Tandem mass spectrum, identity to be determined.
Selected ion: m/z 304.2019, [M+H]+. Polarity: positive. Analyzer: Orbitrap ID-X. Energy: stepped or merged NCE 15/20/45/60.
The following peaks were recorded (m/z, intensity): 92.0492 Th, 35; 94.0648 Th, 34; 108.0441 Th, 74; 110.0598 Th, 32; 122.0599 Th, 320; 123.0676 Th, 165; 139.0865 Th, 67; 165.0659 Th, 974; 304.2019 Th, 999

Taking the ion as [M+H]+, the neutral mass is 304.2019 - 1.0073 = 303.1946 Da.
With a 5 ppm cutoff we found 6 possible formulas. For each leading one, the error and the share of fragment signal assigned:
C17H25N3O2 -0.2 ppm, 100%
C10H25N9S -2.4 ppm, 61%
C12H26ClN7 +2.6 ppm, 21%
C10H22FN9O +4.9 ppm, 43%
The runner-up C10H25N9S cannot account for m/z 122.0599, which C17H25N3O2 explains as C7H8NO+.
We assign C17H25N3O2, which fits the MS/MS peaks best (-0.2 ppm; RDBE = 7).
Product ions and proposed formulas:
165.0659 C8H9N2O2+, loss of C9H17N
139.0865 C7H11N2O+, loss of C10H15NO
123.0676 C7H9NO+, loss of C10H17N2O
122.0599 C7H8NO+, loss of C10H18N2O
108.0441 C6H6NO+, loss of C11H20N2O
94.0648 C6H8N+, loss of C11H18N2O2
92.0492 C6H6N+, loss of C11H20N2O2
Structural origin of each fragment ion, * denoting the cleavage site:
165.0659 *C(=O)NCc1cnccc1OC
139.0865 *NCc1cnccc1OC
123.0676 *Cc1cnccc1OC
122.0599 *Cc1cnccc1OC
Candidate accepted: COc1ccncc1CNC(=O)NC1CC1C1CCCCC1, C17H25N3O2.
